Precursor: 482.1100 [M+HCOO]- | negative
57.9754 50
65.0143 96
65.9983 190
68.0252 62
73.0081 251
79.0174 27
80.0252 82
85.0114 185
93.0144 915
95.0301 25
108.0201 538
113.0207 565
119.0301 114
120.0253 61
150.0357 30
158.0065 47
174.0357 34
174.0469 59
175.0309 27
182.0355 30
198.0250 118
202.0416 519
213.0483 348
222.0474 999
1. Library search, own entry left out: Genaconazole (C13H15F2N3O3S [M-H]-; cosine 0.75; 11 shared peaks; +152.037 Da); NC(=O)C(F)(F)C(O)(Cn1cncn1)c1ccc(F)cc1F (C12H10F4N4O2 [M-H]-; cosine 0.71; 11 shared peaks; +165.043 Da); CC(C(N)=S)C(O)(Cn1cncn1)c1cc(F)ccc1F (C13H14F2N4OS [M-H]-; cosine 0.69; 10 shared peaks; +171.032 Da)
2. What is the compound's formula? C22H17F2N5OS
3. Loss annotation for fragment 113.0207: C17H15N5O3S
4. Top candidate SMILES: CC(c1nc(-c2ccc(C#N)cc2)cs1)C(O)(Cn1cncn1)c1cc(F)ccc1F
5. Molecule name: Isavuconazole
6. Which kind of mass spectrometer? Orbitrap ID-X, MSn scans merged into one pseudo-MS2
7. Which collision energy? NCE 15/20/40/60 merged
